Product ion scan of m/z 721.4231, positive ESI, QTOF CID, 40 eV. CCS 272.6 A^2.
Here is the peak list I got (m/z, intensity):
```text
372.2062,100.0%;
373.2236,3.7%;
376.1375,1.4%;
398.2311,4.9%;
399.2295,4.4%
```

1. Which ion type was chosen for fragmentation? [2M+Na]+
2. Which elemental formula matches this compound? C19H28FN3O2
3. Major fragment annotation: 372.2062 C19H28FN3NaO2+
